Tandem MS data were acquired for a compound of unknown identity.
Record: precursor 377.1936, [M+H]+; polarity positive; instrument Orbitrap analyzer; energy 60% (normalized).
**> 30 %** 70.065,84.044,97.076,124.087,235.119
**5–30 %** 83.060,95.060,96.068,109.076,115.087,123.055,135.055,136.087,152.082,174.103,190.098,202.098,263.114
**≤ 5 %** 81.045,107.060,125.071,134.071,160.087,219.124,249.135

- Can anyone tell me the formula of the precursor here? C17H25N6O4+
- Annotate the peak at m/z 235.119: C11H15N4O2+
- Fingerprint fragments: 70.065 = pyrrolinium (proline/pyrrolidine immonium)
- Elemental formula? C17H24N6O4
- Putative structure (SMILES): C1CC(C(N)=O)N(C(=O)C(Cc2cncn2C)NC(=O)C2CCC(=O)N2)C1
